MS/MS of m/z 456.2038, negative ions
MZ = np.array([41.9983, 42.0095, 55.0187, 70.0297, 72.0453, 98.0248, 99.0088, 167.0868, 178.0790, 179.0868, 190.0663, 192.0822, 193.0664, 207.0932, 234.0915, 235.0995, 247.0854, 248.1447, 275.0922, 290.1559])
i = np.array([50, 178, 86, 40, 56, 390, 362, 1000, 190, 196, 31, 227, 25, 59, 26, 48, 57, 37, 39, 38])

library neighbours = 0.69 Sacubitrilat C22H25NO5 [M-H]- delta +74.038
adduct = [M+HCOO]-
formula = C24H29NO5
class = Benzenoids > Benzene and substituted derivatives > Biphenyls and derivatives
name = Sacubitril
smiles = c1cc(-c2ccccc2)ccc1CC(CC(C)C(=O)OCC)NC(=O)CCC(=O)O
instrument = Orbitrap ID-X
collision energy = NCE 60%
